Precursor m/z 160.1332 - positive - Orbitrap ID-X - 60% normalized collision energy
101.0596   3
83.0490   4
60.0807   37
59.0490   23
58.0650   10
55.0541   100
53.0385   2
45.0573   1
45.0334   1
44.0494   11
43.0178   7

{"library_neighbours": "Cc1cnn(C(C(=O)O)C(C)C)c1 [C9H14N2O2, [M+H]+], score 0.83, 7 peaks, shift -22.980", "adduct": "[M]+", "formula": "C8H18NO2+", "fragments": "60.0807 C3H10N+, 59.0490 C3H7O+, 58.0650 C3H8N+, 55.0541 C4H7+, 44.0494 C2H6N+", "diagnostic_ions": "60.0807 = protonated trimethylamine, 58.0650 = dimethyliminium", "class": "Lipids and lipid-like molecules / Fatty Acyls", "groups": "carboxylic acid, quaternary ammonium", "smiles": "C[N+](C)(C)CCCCC(=O)O", "name": "delta-Valerobetaine"}
